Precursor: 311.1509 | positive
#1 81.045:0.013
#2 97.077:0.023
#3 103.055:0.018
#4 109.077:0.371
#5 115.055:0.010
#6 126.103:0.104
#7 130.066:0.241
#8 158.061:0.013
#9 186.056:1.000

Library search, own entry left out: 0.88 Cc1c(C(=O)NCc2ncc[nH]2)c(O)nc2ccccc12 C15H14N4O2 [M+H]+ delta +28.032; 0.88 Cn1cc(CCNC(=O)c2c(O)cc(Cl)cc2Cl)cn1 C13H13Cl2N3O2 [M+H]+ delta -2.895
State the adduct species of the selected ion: [M+H]+
Possible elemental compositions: C17H18N4O2 (+2.1 ppm), C12H24FN2O4P (-6.9 ppm), C14H22N4O2S (-8.8 ppm), C10H23N4O5P (+9.7 ppm); 33 CHNOPSFCl formulas within 10 ppm
Based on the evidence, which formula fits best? C17H18N4O2
Any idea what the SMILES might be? Cc1c(C(=O)NCC(C)c2ncc[nH]2)c(O)nc2ccccc12
Identified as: 2-hydroxy-N-[2-(1H-imidazol-2-yl)propyl]-4-methylquinoline-3-carboxamide
Instrument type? Bruker timsTOF Pro 2
Collision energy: 40 eV
CCS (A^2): 170.6
